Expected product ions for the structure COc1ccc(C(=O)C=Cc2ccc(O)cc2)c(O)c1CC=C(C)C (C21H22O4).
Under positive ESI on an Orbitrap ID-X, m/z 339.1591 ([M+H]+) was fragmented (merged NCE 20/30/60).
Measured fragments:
#Mass	int	assignment
77.0385	2	C6H5+
95.0491	2	C6H7O+
105.0334	55	C7H5O+
133.0284	77	C8H5O2+
163.0389	91	C9H7O3+
181.0495	95
219.1017	5	C13H15O3+
283.0967	100	C17H15O4+
339.1592	11	C21H23O4+
